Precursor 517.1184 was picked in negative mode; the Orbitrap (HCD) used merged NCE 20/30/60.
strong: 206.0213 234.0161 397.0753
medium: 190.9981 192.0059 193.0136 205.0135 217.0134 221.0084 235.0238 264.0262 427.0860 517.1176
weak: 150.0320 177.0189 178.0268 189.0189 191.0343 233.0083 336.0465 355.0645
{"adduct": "[M-H]-", "formula": "C21H26O15", "rdbe": "9", "class": "Coumarin glycosides", "groups": "phenol, alcohol, glycoside, benzene ring", "smiles": "O=c1ccc2c(O)c(C3OC(CO)C(O)C(O)C3O)c(O)c(OC3OC(CO)C(O)C(O)C3O)c2o1"}
